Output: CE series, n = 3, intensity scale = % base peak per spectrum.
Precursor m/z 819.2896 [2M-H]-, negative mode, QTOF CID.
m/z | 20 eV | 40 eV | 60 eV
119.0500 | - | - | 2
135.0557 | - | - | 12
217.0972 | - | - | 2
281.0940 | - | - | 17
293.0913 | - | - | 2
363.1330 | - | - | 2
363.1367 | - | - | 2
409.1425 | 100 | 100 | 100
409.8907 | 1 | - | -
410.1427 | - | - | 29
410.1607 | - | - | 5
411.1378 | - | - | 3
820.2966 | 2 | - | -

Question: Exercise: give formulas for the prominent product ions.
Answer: 281.0940 C16H13N2O3-, 135.0557 C7H7N2O-
Question: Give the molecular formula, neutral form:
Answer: C22H22N2O6
Question: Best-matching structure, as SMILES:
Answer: O=C(Nc1cccc(C(=O)N2CCC(O)(C(=O)O)CC2)c1)C1Cc2ccccc2O1
